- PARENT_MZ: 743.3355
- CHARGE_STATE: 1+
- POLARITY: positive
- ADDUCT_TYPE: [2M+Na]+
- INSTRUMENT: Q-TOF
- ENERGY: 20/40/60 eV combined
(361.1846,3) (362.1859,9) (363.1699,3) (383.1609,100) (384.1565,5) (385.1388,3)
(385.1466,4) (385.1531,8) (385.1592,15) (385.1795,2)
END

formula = C19H25ClN4O
fragments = 383.1609 C19H25ClN4NaO+
